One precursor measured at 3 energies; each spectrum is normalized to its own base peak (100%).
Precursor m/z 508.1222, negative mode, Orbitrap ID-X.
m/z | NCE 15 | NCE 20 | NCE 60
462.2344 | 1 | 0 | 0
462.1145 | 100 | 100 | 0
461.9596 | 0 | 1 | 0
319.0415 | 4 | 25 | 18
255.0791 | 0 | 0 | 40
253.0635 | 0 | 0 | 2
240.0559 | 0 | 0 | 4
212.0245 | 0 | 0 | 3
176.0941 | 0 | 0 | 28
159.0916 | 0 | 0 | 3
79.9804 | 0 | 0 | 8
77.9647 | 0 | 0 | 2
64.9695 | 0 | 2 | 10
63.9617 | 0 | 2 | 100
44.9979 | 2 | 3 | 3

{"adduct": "[M+HCOO]-", "fragments": "462.1145 C21H24N3O5S2-; 319.0415 C11H15N2O5S2-", "formula": "C21H25N3O5S2", "smiles": "COc1ccc(N2CCCCS2(=O)=O)cc1S(=O)(=O)NCCc1c[nH]c2ccccc12"}
